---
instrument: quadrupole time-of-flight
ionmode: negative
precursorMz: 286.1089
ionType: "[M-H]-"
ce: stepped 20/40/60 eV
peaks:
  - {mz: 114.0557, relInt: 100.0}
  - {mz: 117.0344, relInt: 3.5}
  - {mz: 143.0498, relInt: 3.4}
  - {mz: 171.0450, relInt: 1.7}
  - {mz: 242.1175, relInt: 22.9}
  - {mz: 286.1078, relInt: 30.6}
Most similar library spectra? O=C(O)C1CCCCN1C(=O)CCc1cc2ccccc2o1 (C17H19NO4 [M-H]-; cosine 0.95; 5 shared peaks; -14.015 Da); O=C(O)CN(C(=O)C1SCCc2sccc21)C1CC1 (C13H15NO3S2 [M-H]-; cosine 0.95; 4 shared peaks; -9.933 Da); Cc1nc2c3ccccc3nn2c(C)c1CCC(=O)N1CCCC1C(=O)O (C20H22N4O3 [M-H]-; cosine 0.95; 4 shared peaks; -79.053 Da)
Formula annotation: C16H17NO4
Best-matching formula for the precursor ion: C16H16NO4-
List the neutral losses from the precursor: CO2 (carbon dioxide) to 242.1175
Name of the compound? (2R)-1-[3-(1-benzofuran-2-yl)propanoyl]pyrrolidine-2-carboxylic acid
Assigned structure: O=C(O)C1CCCN1C(=O)CCc1cc2ccccc2o1
